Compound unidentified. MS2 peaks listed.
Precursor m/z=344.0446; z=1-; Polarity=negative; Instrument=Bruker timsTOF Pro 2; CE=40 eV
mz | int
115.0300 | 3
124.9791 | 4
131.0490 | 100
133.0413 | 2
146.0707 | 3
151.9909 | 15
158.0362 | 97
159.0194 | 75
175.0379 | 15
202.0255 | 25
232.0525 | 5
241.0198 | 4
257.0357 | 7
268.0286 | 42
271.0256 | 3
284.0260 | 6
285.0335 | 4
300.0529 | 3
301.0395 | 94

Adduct [M-H]- -> M = 344.0446 + 1.0073 = 345.0519 Da
Mass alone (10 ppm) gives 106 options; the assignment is C16H12ClN3O4, error +0.7 ppm, RDBE 12.
With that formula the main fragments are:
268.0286 C14H7ClN3O-, loss of C2H4O3
202.0255 C9H4N3O3-, loss of C7H7ClO
159.0194 C8H3N2O2-, loss of C8H8ClNO2
158.0362 C8H4N3O-, loss of C8H7ClO3
151.9909 C7H3ClNO-, loss of C9H8N2O3
Which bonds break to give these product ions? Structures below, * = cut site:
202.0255 *C(=O)Nc1cccc(-c2noc(=O)[nH]2)c1
159.0194 *c1cccc(-c2noc(=O)[nH]2)c1
151.9909 *NC(=O)c1ccc(Cl)cc1*
Result: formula C16H12ClN3O4, SMILES COc1cc(Cl)ccc1C(=O)Nc1cccc(-c2noc(=O)[nH]2)c1
